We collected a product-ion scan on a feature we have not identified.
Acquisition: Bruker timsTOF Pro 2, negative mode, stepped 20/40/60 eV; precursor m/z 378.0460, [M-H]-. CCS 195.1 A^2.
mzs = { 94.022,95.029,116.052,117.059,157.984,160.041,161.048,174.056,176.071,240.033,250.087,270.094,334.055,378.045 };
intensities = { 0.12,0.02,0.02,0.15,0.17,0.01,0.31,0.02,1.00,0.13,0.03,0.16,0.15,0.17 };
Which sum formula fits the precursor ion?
C17H13FNO6S-
Give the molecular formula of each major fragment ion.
176.071 C10H10NO2-, 157.984 C6H3FO2S-, 117.059 C8H7N-
Anyone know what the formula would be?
C17H14FNO6S
Sum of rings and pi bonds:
11
Identify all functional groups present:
carboxylic acid; ester; methoxy; aniline nitrogen; sulfonamide; benzene ring; aryl fluoride
Give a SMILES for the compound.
COC(=O)c1ccc2c(c1)CCN2S(=O)(=O)c1cc(C(=O)O)ccc1F
